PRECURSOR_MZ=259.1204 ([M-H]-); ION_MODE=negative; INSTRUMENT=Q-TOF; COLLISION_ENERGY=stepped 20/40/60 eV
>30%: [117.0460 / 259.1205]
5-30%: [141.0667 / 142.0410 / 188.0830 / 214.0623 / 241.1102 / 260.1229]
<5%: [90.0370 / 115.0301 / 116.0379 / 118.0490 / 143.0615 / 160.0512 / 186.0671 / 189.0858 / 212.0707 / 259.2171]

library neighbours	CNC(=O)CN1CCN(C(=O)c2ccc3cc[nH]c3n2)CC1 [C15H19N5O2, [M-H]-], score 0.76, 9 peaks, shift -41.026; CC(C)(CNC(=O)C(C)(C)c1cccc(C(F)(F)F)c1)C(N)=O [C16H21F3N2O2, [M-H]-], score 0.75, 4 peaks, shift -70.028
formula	C13H16N4O2
fragments	214.0623 C11H8N3O2-; 188.0830 C10H10N3O-; 142.0410 C8H4N3-; 141.0667 C6H9N2O2-; 117.0460 C7H5N2-
smiles	CCNC(=O)C(C)NC(=O)c1cccc2cn[nH]c12
